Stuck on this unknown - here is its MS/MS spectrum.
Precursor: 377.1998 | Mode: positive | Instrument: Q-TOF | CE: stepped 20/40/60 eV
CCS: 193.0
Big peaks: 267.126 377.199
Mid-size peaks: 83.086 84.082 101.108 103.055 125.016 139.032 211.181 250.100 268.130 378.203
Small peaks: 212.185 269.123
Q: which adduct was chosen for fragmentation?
[M+H]+
Which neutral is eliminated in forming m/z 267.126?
C7H10O
State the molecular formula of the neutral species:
C21H29ClN2O2
Structure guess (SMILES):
O=C(NC1CCN(C(=O)CCc2ccccc2Cl)CC1)C1CCCCC1
What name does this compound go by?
N-{1-[3-(2-chlorophenyl)propanoyl]piperidin-4-yl}cyclohexanecarboxamide
